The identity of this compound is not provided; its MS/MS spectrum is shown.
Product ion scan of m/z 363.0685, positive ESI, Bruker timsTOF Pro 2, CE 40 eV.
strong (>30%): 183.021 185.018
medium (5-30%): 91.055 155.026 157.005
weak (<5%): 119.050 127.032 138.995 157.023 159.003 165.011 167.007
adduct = [M+H]+
formula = C16H15ClN4O2S
name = 2-{[(8-chloro-2,3-dihydro-1,4-benzodioxin-6-yl)methyl]sulfanyl}-5,7-dimethyl-[1,2,4]triazolo[1,5-a]pyrimidine
smiles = Cc1cc(C)n2nc(SCc3cc(Cl)c4c(c3)OCCO4)nc2n1
